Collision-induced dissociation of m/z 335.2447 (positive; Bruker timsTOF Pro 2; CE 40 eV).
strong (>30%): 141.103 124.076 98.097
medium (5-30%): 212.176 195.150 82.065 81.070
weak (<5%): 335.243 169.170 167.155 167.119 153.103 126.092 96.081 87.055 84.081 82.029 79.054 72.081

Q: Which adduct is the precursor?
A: [M+H]+
Q: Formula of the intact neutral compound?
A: C18H30N4O2
Q: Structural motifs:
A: tertiary amine, urea, pyrrolidine
Q: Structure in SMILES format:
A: Cc1noc(C)c1C(C)NC(=O)N1CCCCC(N2CCCC2)C1
Q: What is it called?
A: N-[1-(3,5-dimethyl-1,2-oxazol-4-yl)ethyl]-3-(pyrrolidin-1-yl)azepane-1-carboxamide
